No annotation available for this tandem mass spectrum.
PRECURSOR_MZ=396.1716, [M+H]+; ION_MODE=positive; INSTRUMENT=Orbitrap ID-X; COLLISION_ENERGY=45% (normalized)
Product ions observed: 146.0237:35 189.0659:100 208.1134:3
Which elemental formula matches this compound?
C22H22FN3O3
SMILES:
O=C(c1ccc(F)cc1)C1CCN(CCn2c(=O)[nH]c3ccccc3c2=O)CC1
State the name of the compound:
Ketanserin
